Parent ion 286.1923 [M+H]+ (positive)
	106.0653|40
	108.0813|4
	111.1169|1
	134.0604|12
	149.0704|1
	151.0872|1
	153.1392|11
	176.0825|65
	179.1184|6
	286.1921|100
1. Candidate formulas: C14H24FN3O2 (-0.8 ppm), C17H23N3O (+3.2 ppm), C11H25F2N3O3 (-4.8 ppm), C14H27N3OS (-8.6 ppm); 11 CHNOPSFCl formulas within 10 ppm
2. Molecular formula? C17H23N3O
3. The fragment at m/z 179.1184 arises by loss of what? C7H9N
4. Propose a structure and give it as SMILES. CC1CC(C)CC(c2noc(C(C)c3cccnc3)n2)C1
5. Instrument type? Bruker timsTOF Pro 2
6. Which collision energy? 20 eV
7. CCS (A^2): 181.8
